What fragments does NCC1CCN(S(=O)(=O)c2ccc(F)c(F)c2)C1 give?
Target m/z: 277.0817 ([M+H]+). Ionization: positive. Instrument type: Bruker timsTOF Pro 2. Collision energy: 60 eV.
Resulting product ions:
113.0203:100 <C6H3F2+>,141.0266:15
82.0656:8 <C5H8N+>,93.0142:4
